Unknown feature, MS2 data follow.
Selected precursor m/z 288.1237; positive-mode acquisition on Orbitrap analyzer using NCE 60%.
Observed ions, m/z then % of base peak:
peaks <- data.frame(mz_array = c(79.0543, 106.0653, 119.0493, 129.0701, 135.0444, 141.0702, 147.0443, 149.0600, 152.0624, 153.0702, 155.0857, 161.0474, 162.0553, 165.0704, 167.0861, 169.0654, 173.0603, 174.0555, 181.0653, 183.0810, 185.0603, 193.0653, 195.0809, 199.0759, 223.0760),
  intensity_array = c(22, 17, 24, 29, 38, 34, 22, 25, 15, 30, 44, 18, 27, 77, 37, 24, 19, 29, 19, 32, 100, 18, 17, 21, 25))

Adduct [M+H]+ -> M = 288.1237 - 1.0073 = 287.1164 Da
Even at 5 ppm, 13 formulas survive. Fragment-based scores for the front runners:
C9H17N7O2S -0.1 ppm, 62%
C8H19ClFN5O3 +1.3 ppm, 38%
C7H19FN5O4P +1.9 ppm, 91%
C16H17NO4 +2.3 ppm, 94%
C17H13N5 -2.3 ppm, 40%
In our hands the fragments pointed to C16H17NO4: +2.3 ppm, RDBE 9.
Formulas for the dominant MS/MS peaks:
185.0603 C12H9O2+, loss of C4H9NO2
183.0810 C13H11O+, loss of C3H7NO3
174.0555 C10H8NO2+, loss of C6H10O2
167.0861 C13H11+, loss of C3H7NO4
165.0704 C13H9+, loss of C3H9NO4
162.0553 C9H8NO2+, loss of C7H10O2
153.0702 C12H9+, loss of C4H9NO4
149.0600 C9H9O2+, loss of C7H9NO2
135.0444 C8H7O2+, loss of C8H11NO2; methylenedioxybenzyl or methoxybenzoyl
Interpreted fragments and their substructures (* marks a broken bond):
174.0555 *C1CN(*)Cc2cc3c(cc21)OCO3
135.0444 *Cc1cc2c(cc1*)OCO2
This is Hippagine (C16H17NO4): OC1C=C2C3CN(Cc4cc5c(cc43)OCO5)C2CC1O
